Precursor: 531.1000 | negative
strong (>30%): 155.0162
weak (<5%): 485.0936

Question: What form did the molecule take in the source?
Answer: [M+HCOO]-
Question: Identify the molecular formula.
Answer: C24H23ClN2O5S
Question: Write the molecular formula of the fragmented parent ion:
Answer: C25H24ClN2O7S-
Question: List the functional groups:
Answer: amide; sulfonamide; benzene ring; aryl chloride
Question: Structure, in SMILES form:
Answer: c1(CN(CC(=O)Nc2ccc3c(c2)OCCO3)S(=O)(=O)c2ccc(C)cc2)ccc(Cl)cc1
Question: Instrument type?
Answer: Orbitrap ID-X
Question: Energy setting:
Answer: NCE 15
